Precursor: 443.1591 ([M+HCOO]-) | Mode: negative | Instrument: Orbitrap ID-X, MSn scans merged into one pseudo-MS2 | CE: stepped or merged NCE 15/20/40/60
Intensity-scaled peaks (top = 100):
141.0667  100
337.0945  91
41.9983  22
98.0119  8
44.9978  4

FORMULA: C19H27ClN2O5
FRAGMENTS: 337.0945 C16H18ClN2O4-; 141.0667 C6H9N2O2-; 41.9983 CNO-
CLASS: Organic acids and derivatives > Peptidomimetics > Hybrid peptides
SMILES: CC(C)C(NC(=O)OC(C)C)C(=O)NC(CC(=O)OC)c1ccc(Cl)cc1
NAME: (S,S)-Valifenalate
